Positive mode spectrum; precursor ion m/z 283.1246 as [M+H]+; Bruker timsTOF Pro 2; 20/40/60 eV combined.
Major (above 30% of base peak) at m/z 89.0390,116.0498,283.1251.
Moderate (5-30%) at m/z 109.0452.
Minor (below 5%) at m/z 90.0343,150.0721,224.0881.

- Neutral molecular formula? C17H15FN2O
- What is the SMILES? CN(Cc1cccc(C#N)c1)C(=O)Cc1ccc(F)cc1
